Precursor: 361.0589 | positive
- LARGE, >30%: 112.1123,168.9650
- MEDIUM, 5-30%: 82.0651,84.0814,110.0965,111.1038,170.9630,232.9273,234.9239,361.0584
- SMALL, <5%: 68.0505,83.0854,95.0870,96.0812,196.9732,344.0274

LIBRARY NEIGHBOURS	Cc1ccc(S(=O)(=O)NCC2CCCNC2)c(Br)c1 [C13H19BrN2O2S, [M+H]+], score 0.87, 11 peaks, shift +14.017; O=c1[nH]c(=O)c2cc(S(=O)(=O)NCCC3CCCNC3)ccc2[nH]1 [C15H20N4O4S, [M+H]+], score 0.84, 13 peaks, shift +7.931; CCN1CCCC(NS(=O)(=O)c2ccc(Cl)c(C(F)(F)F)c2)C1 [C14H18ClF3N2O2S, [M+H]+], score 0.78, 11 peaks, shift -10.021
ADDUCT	[M+H]+
NEUTRAL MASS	360.0507
FORMULA	C14H21BrN2O2S
SMILES	Cc1c(Br)cccc1S(=O)(=O)NCCC1CCCNC1
INSTRUMENT	Bruker timsTOF Pro 2
COLLISION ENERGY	40 eV
CCS	174.4
